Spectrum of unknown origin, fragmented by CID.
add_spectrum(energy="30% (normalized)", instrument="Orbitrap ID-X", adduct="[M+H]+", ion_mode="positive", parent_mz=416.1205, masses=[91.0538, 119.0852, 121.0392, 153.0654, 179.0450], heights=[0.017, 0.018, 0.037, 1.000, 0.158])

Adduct [M+H]+ -> M = 416.1205 - 1.0073 = 415.1132 Da
Accurate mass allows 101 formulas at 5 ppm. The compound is C21H16F3N3O3 (-2.8 ppm, 14 rings plus double bonds).
Breaking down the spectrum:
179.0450 C8H7N2O3+, loss of C13H10F3N
153.0654 C7H9N2O2+, loss of C14H8F3NO
121.0392 C6H5N2O+, loss of C15H12F3NO2
Observed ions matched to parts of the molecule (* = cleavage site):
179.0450 *C(=O)NC(=O)c1cnccc1OC
153.0654 *NC(=O)c1cnccc1OC
121.0392 *NC(=O)c1cnccc1*
What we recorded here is S1P1 Agonist III, with formula C21H16F3N3O3 and SMILES COc1ccncc1C(=O)NC(=O)Nc1ccc(-c2ccccc2)c(C(F)(F)F)c1.
